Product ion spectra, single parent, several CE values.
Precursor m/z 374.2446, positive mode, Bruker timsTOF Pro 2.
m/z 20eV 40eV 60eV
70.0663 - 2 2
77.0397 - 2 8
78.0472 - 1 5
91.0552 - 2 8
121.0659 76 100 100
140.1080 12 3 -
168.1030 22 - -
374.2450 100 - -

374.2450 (C21H32N3O3+) rules the low-energy spectrum, and 121.0659 (C8H9O+) rules the high-energy one.
1. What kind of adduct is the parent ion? [M+H]+
2. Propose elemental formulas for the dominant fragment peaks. 168.1030 C9H14NO2+, 140.1080 C8H14NO+, 121.0659 C8H9O+
3. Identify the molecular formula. C21H31N3O3
4. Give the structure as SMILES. COc1ccc(CN2CCN(C(=O)C3CCCN3C(=O)C(C)C)CC2)cc1
